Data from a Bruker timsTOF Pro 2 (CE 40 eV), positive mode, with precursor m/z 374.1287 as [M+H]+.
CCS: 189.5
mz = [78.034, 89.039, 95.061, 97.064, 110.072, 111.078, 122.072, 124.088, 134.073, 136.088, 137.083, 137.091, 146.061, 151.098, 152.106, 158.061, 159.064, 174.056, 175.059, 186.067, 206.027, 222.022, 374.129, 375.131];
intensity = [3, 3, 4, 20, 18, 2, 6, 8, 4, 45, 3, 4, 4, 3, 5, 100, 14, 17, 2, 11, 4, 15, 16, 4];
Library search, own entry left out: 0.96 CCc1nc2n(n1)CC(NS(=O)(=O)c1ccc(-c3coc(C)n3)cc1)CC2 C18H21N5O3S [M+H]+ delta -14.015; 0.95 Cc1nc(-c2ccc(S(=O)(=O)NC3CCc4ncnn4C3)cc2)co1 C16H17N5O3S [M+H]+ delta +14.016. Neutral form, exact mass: 373.1209. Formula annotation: C17H19N5O3S. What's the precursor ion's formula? C17H20N5O3S+. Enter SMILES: c1cc(S(=O)(=O)NC2CCc3nc(C)nn3C2)ccc1-c1coc(C)n1.
